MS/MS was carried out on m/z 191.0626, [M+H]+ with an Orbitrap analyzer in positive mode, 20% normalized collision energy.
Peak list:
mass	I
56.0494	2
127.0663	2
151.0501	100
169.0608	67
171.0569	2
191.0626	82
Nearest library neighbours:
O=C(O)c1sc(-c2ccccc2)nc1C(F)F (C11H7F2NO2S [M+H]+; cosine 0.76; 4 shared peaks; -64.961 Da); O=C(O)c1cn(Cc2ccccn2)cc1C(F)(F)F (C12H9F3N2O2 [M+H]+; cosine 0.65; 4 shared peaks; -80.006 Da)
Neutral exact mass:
190.0554
Predicted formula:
C7H8F2N2O2
Which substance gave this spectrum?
1,5-Dimethyl-3-(difluoromethyl)-1H-pyrazole-4-carboxylic acid
Translate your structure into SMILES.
Cc1c(C(=O)O)c(C(F)F)nn1C
